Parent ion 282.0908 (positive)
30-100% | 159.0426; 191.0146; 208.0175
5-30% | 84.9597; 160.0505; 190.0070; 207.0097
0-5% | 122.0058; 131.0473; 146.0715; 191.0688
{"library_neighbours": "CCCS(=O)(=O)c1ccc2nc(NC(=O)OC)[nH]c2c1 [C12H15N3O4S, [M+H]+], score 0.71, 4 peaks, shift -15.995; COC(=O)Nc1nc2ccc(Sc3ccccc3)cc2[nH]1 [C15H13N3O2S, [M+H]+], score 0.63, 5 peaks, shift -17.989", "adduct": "[M+H]+", "formula": "C12H15N3O3S", "precursor_ion": "C12H16N3O3S+", "fragments": "208.0175 C8H6N3O2S+, 191.0146 C8H5N3OS+, 159.0426 C8H5N3O+", "class": "Organoheterocyclic compounds > Benzimidazoles", "groups": "methoxy; carbamate; benzene ring; imidazole", "smiles": "C(=O)(Nc1nc2ccc([S+]([O-])CCC)cc2[nH]1)OC", "name": "Ricobendazole", "instrument": "Orbitrap ID-X", "collision_energy": "NCE 60%"}
